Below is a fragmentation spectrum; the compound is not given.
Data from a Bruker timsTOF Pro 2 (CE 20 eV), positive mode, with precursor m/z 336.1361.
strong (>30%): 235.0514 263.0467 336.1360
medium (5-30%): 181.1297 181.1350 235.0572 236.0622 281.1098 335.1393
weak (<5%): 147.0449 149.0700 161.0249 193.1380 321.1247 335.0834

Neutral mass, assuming [M+Na]+: 336.1361 - 22.9892 = 313.1469 Da.
Got 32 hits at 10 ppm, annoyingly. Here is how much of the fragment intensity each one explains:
C14H20F5NO +1.2 ppm, 78%
C12H17F2N7O +2.0 ppm, 83%
C14H23N3O3S +2.8 ppm, 91%
C10H23N3O8 -5.2 ppm, 79%
In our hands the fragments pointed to C14H23N3O3S: +2.8 ppm, RDBE 5.
Sub-formulas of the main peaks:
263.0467 C10H12N2NaO3S+, loss of diethylamine (C4H11N)
235.0514 C9H12N2NaO2S+, loss of C5H11NO
Cleavage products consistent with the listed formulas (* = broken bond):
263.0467 *S(=O)(=O)NCC(=O)Nc1cccc(CC)c1
The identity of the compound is CCc1cccc(NC(=O)CNS(=O)(=O)N(CC)CC)c1, formula C14H23N3O3S.
